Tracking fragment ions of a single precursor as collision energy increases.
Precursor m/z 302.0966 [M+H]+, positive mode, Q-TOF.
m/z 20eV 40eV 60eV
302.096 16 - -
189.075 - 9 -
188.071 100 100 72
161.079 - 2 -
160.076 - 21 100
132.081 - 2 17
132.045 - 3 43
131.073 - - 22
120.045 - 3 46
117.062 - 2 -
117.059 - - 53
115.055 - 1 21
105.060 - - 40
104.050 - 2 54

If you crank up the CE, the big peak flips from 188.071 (C11H10NO2+) to 160.076 (C10H10NO+).
1. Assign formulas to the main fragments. 188.071 C11H10NO2+, 160.076 C10H10NO+, 132.081 C9H10N+, 132.045 C8H6NO+, 131.073 C9H9N+, 120.045 C7H6NO+, 117.059 C8H7N+, 115.055 C9H7+
2. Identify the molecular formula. C15H15N3O2S
3. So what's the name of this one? N-(5-methyl-1,3-thiazol-2-yl)-4-(2-oxopyrrolidin-1-yl)benzamide
4. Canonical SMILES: c1nc(NC(=O)c2ccc(N3CCCC3=O)cc2)sc1C
